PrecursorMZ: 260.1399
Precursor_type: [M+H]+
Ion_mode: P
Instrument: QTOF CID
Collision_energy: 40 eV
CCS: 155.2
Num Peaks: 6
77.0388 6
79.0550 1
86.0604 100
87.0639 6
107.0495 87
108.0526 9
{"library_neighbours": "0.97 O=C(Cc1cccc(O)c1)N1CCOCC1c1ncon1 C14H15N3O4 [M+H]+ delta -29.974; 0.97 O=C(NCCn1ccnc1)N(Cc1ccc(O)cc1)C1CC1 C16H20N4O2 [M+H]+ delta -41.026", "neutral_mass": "259.1321", "formula": "C14H17N3O2", "smiles": "O=C(CCCn1ccnc1)NCc1ccc(O)cc1"}
